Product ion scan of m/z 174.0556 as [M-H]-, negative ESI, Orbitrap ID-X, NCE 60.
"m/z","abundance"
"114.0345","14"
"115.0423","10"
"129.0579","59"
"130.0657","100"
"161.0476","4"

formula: C10H9NO2
groups: carboxylic acid; benzene ring; indole
smiles: c1cc(C)cc2[nH]c(C(=O)O)cc12
name: 6-Methyl-1H-indole-2-carboxylic acid
